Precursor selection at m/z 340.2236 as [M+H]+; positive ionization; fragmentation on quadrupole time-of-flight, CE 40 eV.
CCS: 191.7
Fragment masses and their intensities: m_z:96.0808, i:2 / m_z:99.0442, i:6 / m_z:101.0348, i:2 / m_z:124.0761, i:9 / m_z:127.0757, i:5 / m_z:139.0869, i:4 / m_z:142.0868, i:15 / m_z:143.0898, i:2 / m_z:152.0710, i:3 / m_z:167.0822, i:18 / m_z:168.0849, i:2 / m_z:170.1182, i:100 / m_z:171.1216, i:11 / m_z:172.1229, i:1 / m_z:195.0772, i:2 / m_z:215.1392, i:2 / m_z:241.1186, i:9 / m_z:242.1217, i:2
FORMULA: C17H29N3O4
NAME: ethyl 1-{2-[(cyclohexylcarbamoyl)amino]-2-oxoethyl}piperidine-3-carboxylate
SMILES: CCOC(=O)C1CCCN(CC(=O)NC(=O)NC2CCCCC2)C1
